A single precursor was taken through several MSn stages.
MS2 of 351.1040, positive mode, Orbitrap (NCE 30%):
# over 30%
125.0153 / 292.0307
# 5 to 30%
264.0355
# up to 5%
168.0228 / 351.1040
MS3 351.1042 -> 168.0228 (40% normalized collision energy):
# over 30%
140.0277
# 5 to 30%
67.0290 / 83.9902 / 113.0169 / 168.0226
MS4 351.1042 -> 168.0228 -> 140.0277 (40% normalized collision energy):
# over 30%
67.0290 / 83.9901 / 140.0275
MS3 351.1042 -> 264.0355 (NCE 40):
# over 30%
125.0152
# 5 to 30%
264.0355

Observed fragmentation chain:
C16H20ClN4OS+ -(C10H14ClN)-> C6H6N3OS+ -(CO)-> C5H6N3S+
C16H20ClN4OS+ -(C4H9NO)-> C12H11ClN3S+
Q: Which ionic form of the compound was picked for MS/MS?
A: [M+H]+
Q: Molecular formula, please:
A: C16H19ClN4OS
Q: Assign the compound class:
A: Aryl thioethers
Q: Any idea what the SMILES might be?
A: CCCNC(=O)CSc1cc(NCc2ccc(Cl)cc2)ncn1
